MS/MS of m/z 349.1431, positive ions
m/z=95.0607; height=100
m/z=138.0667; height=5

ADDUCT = [M+H]+
CANDIDATE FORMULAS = C17H21ClN4O2 (+1.5 ppm), C13H19F3N6S (+4.1 ppm), C16H22F2O6 (-7.5 ppm); 82 CHNOPSFCl formulas within 10 ppm
FORMULA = C17H21ClN4O2
GROUPS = urea; benzene ring; piperidine; imidazole; aryl chloride
SMILES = Cn1ccnc1CNC(=O)N1CCC(Oc2ccccc2Cl)CC1
INSTRUMENT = Bruker timsTOF Pro 2
COLLISION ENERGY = 60 eV
CCS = 180.4
